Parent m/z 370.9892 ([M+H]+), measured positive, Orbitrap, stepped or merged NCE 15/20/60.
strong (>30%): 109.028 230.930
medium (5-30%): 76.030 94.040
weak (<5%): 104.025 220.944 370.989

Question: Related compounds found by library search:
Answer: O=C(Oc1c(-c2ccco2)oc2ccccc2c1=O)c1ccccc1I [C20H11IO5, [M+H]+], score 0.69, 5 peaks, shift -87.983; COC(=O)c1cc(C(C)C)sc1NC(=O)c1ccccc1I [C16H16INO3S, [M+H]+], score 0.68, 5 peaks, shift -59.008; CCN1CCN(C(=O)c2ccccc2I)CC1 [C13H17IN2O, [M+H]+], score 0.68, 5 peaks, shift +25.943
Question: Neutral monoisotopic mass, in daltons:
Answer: 369.9814
Question: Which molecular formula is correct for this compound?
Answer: C13H11IN2O3
Question: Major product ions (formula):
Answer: 230.930 C7H4IO+, 109.028 C6H5O2+
Question: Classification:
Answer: Benzene and substituted derivatives / Benzoic acids and derivatives
Question: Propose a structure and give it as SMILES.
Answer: Cc1occc1C(=O)NNC(=O)c1ccccc1I
